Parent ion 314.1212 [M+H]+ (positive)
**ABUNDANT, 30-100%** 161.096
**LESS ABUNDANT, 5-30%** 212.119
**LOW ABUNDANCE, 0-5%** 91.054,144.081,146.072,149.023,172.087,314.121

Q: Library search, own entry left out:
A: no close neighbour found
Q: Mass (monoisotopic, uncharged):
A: 313.1136
Q: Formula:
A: C18H19NO2S
Q: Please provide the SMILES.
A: Cc1sc2nc(-c3ccc(C(C)(C)C)cc3)oc(=O)c2c1C
Q: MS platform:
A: Orbitrap ID-X
Q: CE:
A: NCE 45
